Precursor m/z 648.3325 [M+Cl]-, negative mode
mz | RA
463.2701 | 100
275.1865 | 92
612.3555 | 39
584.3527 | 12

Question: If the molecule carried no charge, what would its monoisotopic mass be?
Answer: 613.3628
Question: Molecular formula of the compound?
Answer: C36H47N5O4
Question: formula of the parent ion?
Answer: C36H47ClN5O4-
Question: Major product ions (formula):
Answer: 612.3555 C36H46N5O4-, 463.2701 C27H35N4O3-, 275.1865 C15H23N4O-
Question: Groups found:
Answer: amide; alcohol; tertiary amine; benzene ring; pyridine; piperazine
Question: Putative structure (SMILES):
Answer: CC(C)(C)NC(=O)C1CN(Cc2cccnc2)CCN1CC(O)CC(Cc1ccccc1)C(=O)NC1c2ccccc2CC1O
Question: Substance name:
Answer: indinavir
Question: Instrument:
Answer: Orbitrap ID-X
Question: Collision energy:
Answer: 30% (normalized)
